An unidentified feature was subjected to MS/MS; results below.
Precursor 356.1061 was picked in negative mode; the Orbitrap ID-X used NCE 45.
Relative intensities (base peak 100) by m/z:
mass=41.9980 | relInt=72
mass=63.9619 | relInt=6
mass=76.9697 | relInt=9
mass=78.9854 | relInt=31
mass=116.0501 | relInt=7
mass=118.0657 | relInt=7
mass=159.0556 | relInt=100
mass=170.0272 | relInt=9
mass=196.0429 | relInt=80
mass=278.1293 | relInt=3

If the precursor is [M-H]-, then M = 356.1061 + 1.0073 = 357.1134 Da.
The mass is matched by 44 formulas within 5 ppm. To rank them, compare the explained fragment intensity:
C18H19N3O3S -3.7 ppm, 100%
C11H16FN9O2S +0.6 ppm, 99%
C12H20N7O2PS -0.9 ppm, 99%
Equal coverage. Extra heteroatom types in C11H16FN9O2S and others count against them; C18H19N3O3S stands (-3.7 ppm, RDBE 11).
Candidate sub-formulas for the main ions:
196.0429 C9H10NO2S-, loss of C9H8N2O
170.0272 C7H8NO2S-, loss of C11H10N2O
159.0556 C9H7N2O-, loss of C9H11NO2S
118.0657 C8H8N-, loss of C10H10N2O3S
78.9854 CH3O2S-, loss of C17H15N3O
76.9697 CHO2S-, loss of C17H17N3O
41.9980 CNO-, loss of C17H18N2O2S; cyanate
Substructure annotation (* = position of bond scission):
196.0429 *C(C)c1ccccc1NS(C)(=O)=O
170.0272 *c1ccccc1NS(C)(=O)=O
159.0556 *NC(=O)c1cccc(CC#N)c1
118.0657 *c1cccc(CC#N)c1
What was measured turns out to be CC(NC(=O)c1cccc(CC#N)c1)c1ccccc1NS(C)(=O)=O, i.e. C18H19N3O3S.
